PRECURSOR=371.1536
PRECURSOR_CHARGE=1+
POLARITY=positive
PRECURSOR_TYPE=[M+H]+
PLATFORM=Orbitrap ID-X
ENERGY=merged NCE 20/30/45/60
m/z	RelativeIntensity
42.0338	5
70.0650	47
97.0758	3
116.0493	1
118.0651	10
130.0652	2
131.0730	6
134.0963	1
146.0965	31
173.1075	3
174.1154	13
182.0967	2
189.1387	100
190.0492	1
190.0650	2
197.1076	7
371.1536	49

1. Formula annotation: C19H22N4O2S
2. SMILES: Cc1ccccc1N1CCN(CC2=NS(=O)(=O)c3ccccc3N2)CC1
